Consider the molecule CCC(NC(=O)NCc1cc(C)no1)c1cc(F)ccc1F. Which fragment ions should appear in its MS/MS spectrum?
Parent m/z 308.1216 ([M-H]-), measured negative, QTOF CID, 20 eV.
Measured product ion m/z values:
MAJOR [over 30%]: 96.009, 113.021, 136.051, 225.085 | MODERATE [5 to 30%]: 113.025, 167.019, 193.076, 196.061, 204.081, 245.109, 288.113, 308.123
